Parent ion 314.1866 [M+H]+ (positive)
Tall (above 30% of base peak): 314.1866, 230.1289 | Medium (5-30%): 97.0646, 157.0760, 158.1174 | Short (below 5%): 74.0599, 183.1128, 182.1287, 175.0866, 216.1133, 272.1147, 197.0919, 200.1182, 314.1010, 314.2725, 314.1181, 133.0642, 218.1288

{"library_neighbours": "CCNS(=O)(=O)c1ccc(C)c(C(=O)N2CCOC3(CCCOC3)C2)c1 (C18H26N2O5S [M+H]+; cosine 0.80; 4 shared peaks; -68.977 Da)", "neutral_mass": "313.1790", "formula": "C18H23N3O2", "fragments": "230.1289 C13H16N3O+, 158.1174 C8H16NO2+, 157.0760 C10H9N2+, 97.0646 C6H9O+", "groups": "tertiary amine; benzene ring; morpholine; pyrazole", "smiles": "c1ccc(-c2cc(CN3CCOC4(CCCOC4)C3)[nH]n2)cc1", "instrument": "Orbitrap ID-X", "collision_energy": "NCE 20%"}
